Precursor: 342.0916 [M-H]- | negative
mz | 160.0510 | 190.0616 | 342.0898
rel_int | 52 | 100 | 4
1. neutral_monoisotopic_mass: 343.0991
2. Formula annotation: C17H17N3O3S
3. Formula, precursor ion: C17H16N3O3S-
4. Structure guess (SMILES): Cc1ccc(CCc2nc(-c3cc4c([nH]c3=O)CCOC4)no2)s1
5. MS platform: Orbitrap ID-X
6. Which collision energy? NCE 30%
